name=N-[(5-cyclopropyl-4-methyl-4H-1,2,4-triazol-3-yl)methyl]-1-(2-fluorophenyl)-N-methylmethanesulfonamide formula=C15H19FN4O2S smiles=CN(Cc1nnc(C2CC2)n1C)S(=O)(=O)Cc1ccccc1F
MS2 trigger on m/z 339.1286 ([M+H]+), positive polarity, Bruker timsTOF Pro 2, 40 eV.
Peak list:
68.049:2 83.029:3 109.045:100[C7H6F+] 122.071:8[C6H8N3+] 136.087:20[C7H10N3+] 137.095:23 151.098:16[C7H11N4+] 165.114:3[C8H13N4+] 232.124:12
